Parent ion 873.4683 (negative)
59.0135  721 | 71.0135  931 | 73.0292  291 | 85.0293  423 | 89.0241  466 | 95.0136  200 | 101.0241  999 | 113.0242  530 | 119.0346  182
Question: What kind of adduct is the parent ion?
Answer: [M-H]-
Question: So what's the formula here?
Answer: C40H74O20
Question: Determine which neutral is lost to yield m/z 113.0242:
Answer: C35H68O17
Question: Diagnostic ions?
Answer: 113.0242 = hexuronic-acid or hexose ring fragment, 59.0135 = acetate or sugar cross-ring ion
Question: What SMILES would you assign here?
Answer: CC(CCCCCC(CCCCCCCCCCCC(CC(=O)O)OC1OC(CO)C(O)C(O)C1O)OC1OC(CO)C(O)C(O)C1O)OC1OC(CO)C(O)C(O)C1O
Question: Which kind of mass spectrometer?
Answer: Orbitrap ID-X
Question: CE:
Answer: 45% (normalized)
